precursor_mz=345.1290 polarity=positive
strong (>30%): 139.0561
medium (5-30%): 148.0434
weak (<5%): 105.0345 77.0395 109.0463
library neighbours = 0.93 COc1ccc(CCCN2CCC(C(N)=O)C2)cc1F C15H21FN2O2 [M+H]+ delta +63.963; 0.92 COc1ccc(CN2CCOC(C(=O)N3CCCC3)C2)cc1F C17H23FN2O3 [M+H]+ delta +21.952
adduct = [M+H]+
candidate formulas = C12H22F2N2O5S (-0.1 ppm), C15H21FN2O4S (+3.2 ppm), C12H21N6O2PS (+9.6 ppm); 82 CHNOPSFCl formulas within 10 ppm
formula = C15H21FN2O4S
smiles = COc1ccc(CN(C)C(=O)CN2CCS(=O)(=O)CC2)cc1F
instrument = Bruker timsTOF Pro 2
collision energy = 40 eV
ccs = 182.6
